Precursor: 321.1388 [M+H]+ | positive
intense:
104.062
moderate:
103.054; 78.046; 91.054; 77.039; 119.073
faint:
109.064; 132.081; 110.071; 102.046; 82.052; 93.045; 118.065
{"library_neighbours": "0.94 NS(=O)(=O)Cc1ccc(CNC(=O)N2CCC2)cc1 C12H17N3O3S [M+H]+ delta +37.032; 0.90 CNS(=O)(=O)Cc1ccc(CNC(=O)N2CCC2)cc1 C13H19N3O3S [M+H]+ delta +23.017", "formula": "C15H20N4O2S", "smiles": "Cc1cncnc1NCc1ccc(CS(=O)(=O)N(C)C)cc1", "name": "N,N-dimethyl-1-(4-{[(5-methylpyrimidin-4-yl)amino]methyl}phenyl)methanesulfonamide", "instrument": "Bruker timsTOF Pro 2", "collision_energy": "60 eV", "ccs": "172.7"}
